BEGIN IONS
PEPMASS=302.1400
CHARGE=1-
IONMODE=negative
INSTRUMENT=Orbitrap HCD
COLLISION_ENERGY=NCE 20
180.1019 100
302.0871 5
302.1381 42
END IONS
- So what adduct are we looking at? [M-H]-
- What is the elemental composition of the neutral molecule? C17H21NO4
- Structure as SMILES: CC(O)(CNC(=O)C1CC=CCC1)c1ccc2c(c1)OCO2
- Which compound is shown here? N-(2-(benzo[d][1,3]dioxol-5-yl)-2-hydroxypropyl)cyclohex-3-enecarboxamide
